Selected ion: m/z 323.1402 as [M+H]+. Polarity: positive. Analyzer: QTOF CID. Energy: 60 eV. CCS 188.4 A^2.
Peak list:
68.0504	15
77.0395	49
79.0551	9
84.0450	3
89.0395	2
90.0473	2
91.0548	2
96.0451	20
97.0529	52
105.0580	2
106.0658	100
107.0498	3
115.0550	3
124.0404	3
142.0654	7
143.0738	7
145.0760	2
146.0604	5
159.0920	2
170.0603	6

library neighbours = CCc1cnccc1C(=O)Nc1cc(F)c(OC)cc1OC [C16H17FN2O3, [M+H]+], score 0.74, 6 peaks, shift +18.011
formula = C19H18N2O3
fragments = 106.0658 C7H8N+; 97.0529 C5H7NO+; 77.0395 C6H5+
diagnostic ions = 77.0395 = phenyl
groups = amide; benzene ring
smiles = Cc1nc(C)c(C(=O)Nc2ccc(COc3ccccc3)cc2)o1
